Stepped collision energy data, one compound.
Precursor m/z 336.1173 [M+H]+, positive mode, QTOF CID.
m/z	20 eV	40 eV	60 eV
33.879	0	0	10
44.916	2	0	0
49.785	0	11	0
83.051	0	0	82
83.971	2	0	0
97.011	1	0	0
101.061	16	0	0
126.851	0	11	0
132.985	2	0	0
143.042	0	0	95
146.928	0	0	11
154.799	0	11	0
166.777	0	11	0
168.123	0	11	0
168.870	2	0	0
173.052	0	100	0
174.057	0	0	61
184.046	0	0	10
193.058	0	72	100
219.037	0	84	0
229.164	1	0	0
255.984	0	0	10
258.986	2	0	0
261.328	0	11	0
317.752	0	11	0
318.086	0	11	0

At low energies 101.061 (C5H9O2+) dominates the spectrum; 193.058 (C7H8F3N2O+) does so at high energies.
{"fragments": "219.037 C8H6F3N2O2+; 193.058 C7H8F3N2O+; 173.052 C7H7F2N2O+; 143.042 C6H5F2N2+; 101.061 C5H9O2+", "formula": "C13H16F3N3O4", "smiles": "C1(CO)(NC(=O)Nc2cccn(CC(F)(F)F)c2=O)CCOC1", "name": "3-[3-(hydroxymethyl)oxolan-3-yl]-1-[2-oxo-1-(2,2,2-trifluoroethyl)-1,2-dihydropyridin-3-yl]urea"}
